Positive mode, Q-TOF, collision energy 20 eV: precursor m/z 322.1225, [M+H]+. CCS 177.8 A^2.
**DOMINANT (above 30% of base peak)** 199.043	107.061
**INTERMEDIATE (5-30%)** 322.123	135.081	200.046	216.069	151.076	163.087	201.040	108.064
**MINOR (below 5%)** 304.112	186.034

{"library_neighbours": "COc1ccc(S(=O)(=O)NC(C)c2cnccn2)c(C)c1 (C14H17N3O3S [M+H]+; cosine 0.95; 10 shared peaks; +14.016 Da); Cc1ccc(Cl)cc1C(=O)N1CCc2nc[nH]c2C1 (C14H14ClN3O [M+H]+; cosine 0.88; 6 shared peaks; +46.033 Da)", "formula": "C15H19N3O3S", "precursor_ion": "C15H20N3O3S+", "groups": "sulfonamide; benzene ring", "smiles": "CCOc1ccc(S(=O)(=O)NC(C)c2cnccn2)cc1C"}
